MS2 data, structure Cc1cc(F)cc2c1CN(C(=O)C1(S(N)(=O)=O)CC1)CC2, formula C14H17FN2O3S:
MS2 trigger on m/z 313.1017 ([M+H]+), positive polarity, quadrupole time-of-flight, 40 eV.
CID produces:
```text
109.0450 [12%] (C7H6F+)
131.0733 [22%] (C9H9N+)
137.0764 [46%] (C9H10F+)
146.0974 [19%]
147.0618 [10%] (C10H8F+)
149.0622 [7%]
149.0763 [42%] (C10H10F+)
162.0710 [27%] (C10H9FN+)
164.0876 [95%] (C10H11FN+)
166.1034 [100%] (C10H13FN+)
174.0712 [25%] (C11H9FN+)
177.0593 [6%]
178.1039 [27%] (C11H13FN+)
192.0825 [22%] (C11H11FNO+)
204.1182 [7%] (C13H15FN+)
232.1134 [14%] (C14H15FNO+)
```
CCS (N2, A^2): 168.8
